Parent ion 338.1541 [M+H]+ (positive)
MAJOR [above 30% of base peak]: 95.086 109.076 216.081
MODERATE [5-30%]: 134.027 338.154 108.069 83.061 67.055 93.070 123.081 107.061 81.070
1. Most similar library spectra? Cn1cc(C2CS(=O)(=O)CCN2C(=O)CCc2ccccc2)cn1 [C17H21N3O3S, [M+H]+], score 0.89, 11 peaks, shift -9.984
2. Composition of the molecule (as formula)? C16H23N3O3S
3. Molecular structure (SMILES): Cn1cc(C2CS(=O)(=O)CCN2C(=O)CC2=CCCCC2)cn1
4. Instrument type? Bruker timsTOF Pro 2
5. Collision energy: 40 eV
6. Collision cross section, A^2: 184.2
